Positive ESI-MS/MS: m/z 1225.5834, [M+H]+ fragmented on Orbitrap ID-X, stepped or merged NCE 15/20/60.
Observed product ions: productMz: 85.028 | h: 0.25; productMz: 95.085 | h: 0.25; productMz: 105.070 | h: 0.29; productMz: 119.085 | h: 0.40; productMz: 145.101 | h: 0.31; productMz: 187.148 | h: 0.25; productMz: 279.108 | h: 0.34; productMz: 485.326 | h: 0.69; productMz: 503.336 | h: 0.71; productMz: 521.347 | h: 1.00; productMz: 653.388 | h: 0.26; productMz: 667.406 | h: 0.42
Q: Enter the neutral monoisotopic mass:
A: 1224.5775
Q: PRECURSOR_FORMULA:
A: C57H93O28+
Q: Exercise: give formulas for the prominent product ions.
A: 667.406 C36H59O11+; 653.388 C35H57O11+; 279.108 C11H19O8+; 85.028 C4H5O2+
Q: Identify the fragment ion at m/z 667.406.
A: C36H59O11+
Q: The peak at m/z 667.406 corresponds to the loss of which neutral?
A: C21H34O17
Q: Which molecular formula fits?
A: C57H92O28
Q: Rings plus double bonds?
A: 12
Q: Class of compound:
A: Prenol lipids / Terpene glycosides
Q: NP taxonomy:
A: Terpenoids > Triterpenoids > Oleanane triterpenoids
Q: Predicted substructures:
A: ester; alcohol; glycoside
Q: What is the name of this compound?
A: Platycodin D
Q: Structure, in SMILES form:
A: CC1OC(OC2C(OC(=O)C34CCC(C)(C)CC3C3=CCC5C6(C)CC(O)C(OC7OC(CO)C(O)C(O)C7O)C(CO)(CO)C6CCC5(C)C3(C)CC4O)OCC(O)C2O)C(O)C(O)C1OC1OCC(O)C(OC2OCC(O)(CO)C2O)C1O
Q: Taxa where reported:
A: Platycodon grandiflorus
